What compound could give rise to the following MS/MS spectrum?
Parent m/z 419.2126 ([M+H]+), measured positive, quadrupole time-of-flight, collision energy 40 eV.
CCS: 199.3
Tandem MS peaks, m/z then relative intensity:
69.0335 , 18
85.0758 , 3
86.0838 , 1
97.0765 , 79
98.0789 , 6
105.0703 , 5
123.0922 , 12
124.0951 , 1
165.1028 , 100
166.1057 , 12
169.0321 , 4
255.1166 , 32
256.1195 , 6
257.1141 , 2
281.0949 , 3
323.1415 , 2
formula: C21H30N4O3S
smiles: Cc1cc(C)n(C(C)CC(=O)N2CCN(S(=O)(=O)c3ccc(C)c(C)c3)CC2)n1
name: 3-(3,5-dimethyl-1H-pyrazol-1-yl)-1-[4-(3,4-dimethylbenzenesulfonyl)piperazin-1-yl]butan-1-one
